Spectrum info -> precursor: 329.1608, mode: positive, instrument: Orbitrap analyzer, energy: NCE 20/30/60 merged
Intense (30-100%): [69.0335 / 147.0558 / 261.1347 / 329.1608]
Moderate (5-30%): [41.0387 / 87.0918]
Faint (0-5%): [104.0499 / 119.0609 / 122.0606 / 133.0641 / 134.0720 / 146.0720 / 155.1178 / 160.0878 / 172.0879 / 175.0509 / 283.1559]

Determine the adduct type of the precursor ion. [M+H]+. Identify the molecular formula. C17H20N4O3. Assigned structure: O=C1CC(C(=O)N2CCN(C(=O)C3CC3)CC2)c2cccnc2N1.
